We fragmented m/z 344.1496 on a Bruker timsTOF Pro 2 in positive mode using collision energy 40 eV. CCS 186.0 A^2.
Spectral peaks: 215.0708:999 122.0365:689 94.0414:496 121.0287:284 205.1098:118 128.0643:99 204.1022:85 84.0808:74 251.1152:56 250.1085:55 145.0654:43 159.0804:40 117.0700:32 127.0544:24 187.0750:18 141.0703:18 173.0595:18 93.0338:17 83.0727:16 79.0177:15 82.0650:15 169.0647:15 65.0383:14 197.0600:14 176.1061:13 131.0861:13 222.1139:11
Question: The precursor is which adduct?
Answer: [M+H]+
Question: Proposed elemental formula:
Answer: C19H21NO5
Question: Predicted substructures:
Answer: carboxylic acid; amide; benzene ring; pyrrolidine; furan
Question: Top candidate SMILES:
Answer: Cc1oc(C(=O)N2CCC(C)(C(=O)O)C2)cc1COc1ccccc1
